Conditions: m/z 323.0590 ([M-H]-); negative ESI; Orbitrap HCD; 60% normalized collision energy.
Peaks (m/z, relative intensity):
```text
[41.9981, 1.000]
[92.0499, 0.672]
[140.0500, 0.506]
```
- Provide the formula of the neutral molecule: C18H13ClN2O2
- Which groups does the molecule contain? lactam, benzene ring, aryl chloride
- Connectivity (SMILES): O=C1NN(c2ccccc2)C(=O)C1=CC=Cc1ccccc1Cl
- Compound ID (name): CPYPP
